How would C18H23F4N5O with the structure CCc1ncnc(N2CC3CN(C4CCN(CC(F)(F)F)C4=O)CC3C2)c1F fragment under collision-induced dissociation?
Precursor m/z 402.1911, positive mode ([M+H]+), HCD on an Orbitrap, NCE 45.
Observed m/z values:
402.1907 <100> [C18H24F4N5O+]
127.0663 <99> [C6H8FN2+]
44.0494 <57> [C2H6N+]
72.0805 <40> [C4H10N+]
195.0737 <34> [C7H10F3N2O+]
209.0894 <30> [C8H12F3N2O+]
263.1663 <27> [C14H20FN4+]
233.0894 <21> [C10H12F3N2O+]
82.0648 <19> [C5H8N+]
247.1051 <16> [C11H14F3N2O+]
136.0863 <12> [C7H10N3+]
168.0929 <12> [C8H11FN3+]
96.0805 <11> [C6H10N+]
84.0803 <11> [C5H10N+]
276.1318 <11> [C12H17F3N3O+]
112.0366 <8> [C3H5F3N+]
